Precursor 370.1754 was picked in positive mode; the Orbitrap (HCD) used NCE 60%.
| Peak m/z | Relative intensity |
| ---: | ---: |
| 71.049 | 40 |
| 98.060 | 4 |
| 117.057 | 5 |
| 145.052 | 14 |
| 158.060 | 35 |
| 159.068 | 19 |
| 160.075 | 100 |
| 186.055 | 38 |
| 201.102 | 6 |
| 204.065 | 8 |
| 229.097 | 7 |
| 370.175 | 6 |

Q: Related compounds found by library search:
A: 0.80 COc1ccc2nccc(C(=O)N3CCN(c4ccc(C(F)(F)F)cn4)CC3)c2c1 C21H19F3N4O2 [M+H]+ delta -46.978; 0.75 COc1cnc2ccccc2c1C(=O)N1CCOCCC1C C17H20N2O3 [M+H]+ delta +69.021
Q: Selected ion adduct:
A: [M+H]+
Q: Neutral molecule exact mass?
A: 369.1689
Q: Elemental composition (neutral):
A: C20H23N3O4
Q: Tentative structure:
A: c1cc(OC)cc2c(C(=O)N3CCN(C(=O)C4CCCO4)CC3)ccnc12
